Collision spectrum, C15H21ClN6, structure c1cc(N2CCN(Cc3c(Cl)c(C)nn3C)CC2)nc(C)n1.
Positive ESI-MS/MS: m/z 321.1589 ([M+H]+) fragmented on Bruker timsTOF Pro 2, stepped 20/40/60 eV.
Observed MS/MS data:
# +++ (over 30%)
123.0798 [C6H9N3+]; 143.0378 [C6H8ClN2+]; 321.1594 [C15H22ClN6+]
# ++ (5 to 30%)
94.0532 [C5H6N2+]; 122.0722 [C6H8N3+]; 136.0877 [C7H10N3+]; 177.1141 [C9H13N4+]
